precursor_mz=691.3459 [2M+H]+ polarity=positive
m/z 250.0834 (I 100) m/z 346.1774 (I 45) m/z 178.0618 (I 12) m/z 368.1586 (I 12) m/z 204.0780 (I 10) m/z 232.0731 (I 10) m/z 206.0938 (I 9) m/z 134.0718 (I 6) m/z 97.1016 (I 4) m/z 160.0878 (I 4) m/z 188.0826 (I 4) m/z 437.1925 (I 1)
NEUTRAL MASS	345.1689
FORMULA	C18H23N3O4
SMILES	CC1CCCC(OC(C)C(=O)Nc2cccc(-c3noc(=O)[nH]3)c2)C1
INSTRUMENT	Bruker timsTOF Pro 2
COLLISION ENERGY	stepped 20/40/60 eV
CCS	275.9
